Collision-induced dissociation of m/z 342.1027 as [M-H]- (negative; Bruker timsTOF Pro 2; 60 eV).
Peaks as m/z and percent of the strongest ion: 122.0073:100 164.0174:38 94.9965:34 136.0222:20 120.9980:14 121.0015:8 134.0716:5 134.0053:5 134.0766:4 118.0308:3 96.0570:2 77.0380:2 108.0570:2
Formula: C16H17N5O2S
Smiles: Cc1nnc2n1CC(NC(=O)c1ccc3c(c1)NC(=O)CS3)CC2
